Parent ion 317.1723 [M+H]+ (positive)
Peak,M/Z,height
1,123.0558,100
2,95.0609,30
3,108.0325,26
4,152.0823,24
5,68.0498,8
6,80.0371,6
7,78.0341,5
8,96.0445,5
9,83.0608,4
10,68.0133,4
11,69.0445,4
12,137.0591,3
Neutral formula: C15H20N6O2. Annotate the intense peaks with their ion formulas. 152.0823 C7H10N3O+; 123.0558 C6H7N2O+; 95.0609 C5H7N2+; 80.0371 C4H4N2+; 68.0498 C4H6N+. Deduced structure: CCc1[nH]ncc1C(=O)N1CCN(c2nccc(OC)n2)CC1. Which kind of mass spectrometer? Bruker timsTOF Pro 2. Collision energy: 60 eV. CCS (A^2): 174.6.
